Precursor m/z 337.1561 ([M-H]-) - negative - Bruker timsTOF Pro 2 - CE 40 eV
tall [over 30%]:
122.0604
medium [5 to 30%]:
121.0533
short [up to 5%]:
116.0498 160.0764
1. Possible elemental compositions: C20H22N2O3 (+1.0 ppm), C14H27ClN2O5 (+7.5 ppm), C18H21F3N2O (+8.2 ppm); 45 CHNOPSFCl formulas within 10 ppm
2. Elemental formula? C20H22N2O3
3. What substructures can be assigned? amide, phenol, benzene ring
4. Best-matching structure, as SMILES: C(=O)(CCC1CN(C(C)=O)c2ccccc21)Nc1cc(C)ccc1O
5. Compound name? 3-(1-acetyl-2,3-dihydro-1H-indol-3-yl)-N-(2-hydroxy-5-methylphenyl)propanamide
